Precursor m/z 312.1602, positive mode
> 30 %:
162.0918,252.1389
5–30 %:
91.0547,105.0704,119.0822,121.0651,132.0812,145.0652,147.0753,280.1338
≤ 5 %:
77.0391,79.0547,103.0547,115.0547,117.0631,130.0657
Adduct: [M+H]+. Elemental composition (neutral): C19H21NO3. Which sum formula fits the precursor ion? C19H22NO3+. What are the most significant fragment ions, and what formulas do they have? 252.1389 C17H18NO+, 162.0918 C10H12NO+, 91.0547 C7H7+. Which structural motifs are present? amide; methoxy; benzene ring. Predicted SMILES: COC(C(=O)N1CCOc2ccc(C)cc2C1)c1ccccc1. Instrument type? Bruker timsTOF Pro 2. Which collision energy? 20/40/60 eV combined. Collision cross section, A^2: 169.2.
